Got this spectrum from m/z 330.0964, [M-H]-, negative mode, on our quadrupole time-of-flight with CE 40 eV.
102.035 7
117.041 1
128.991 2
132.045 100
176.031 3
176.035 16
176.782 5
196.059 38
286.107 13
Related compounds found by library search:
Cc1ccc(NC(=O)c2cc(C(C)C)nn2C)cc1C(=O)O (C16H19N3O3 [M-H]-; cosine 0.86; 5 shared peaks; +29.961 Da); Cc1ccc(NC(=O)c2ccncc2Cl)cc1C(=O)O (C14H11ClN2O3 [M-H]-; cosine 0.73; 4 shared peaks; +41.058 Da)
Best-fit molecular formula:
C15H16F3NO4
Deduce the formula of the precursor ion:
C15H15F3NO4-
Assign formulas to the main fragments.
286.107 C14H15F3NO2-; 196.059 C7H9F3NO2-; 176.035 C9H6NO3-; 132.045 C8H6NO-; 102.035 C7H4N-
Mass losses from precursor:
CO2 (carbon dioxide) to 286.107
Annotated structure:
O=C(O)c1cccc(CNC(=O)C2(C(F)(F)F)CCOCC2)c1
